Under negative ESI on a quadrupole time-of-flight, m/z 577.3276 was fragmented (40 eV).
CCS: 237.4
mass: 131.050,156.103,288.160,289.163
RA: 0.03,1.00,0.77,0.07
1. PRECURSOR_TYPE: [2M-H]-
2. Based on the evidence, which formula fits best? C17H23NO3
3. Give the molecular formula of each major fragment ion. 288.160 C17H22NO3-, 156.103 C8H14NO2-
4. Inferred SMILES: c1ccc(C)cc1CC(=O)N1CCCC(CCC(=O)O)C1
